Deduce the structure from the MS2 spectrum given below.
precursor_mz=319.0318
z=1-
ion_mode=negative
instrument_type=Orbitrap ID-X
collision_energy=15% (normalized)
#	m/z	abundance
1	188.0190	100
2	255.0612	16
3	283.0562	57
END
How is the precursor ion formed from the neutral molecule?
[M+Cl]-
Neutral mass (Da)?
284.0631
Molecular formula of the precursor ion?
C12H13ClFN2O3S-
Assign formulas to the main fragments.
283.0562 C12H12FN2O3S-; 255.0612 C11H12FN2O2S-; 188.0190 C7H7FNO2S-
Fragment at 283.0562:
C12H12FN2O3S-
Which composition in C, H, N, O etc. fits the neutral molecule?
C12H13FN2O3S
Proposed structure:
Cc1c(F)cccc1S(=O)(=O)NCCc1cnoc1
